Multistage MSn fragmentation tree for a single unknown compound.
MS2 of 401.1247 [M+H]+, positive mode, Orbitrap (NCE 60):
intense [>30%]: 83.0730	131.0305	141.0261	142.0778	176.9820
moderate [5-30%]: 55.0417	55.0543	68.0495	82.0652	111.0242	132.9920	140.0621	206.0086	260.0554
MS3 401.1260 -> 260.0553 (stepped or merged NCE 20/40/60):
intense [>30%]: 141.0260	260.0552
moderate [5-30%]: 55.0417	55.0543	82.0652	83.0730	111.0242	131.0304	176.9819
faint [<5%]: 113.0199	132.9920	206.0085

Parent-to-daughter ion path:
C17H20F3N4O2S+ -(C6H8FN3)-> C11H12F2NO2S+
- Which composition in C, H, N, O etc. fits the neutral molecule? C17H19F3N4O2S
- Resolved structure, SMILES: Cc1ncnc(N(C)C2CCCN(S(=O)(=O)c3cc(F)cc(F)c3)C2)c1F
